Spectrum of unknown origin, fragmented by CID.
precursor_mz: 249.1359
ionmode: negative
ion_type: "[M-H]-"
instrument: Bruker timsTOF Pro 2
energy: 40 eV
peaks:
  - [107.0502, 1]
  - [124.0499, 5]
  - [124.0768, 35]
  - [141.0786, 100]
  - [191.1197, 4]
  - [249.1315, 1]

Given [M-H]-, one obtains M = 249.1359 + 1.0073 = 250.1432 Da.
Got 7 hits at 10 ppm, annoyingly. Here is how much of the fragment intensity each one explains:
C12H18N4O2 +0.8 ppm, 100%
C9H19FN4O3 -3.8 ppm, 96%
C7H19ClN8 +4.2 ppm, 94%
C10H23N2O3P -5.8 ppm, 96%
On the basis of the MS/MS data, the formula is C12H18N4O2 (+0.8 ppm; 6 rings and double bonds).
Sub-formulas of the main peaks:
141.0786 C5H9N4O-, loss of C7H8O
124.0768 C7H10NO-, loss of C5H7N3O
124.0499 C5H6N3O-, loss of C7H11NO
Suggested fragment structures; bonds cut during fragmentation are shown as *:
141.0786 *NCCCc1nc(=O)[nH][nH]1
124.0768 *NC(=O)C1CC2CC2C1
124.0499 *CCCc1nc(=O)[nH][nH]1
Compound: O=C(NCCCc1nc(=O)[nH][nH]1)C1CC2CC2C1; Formula: C12H18N4O2
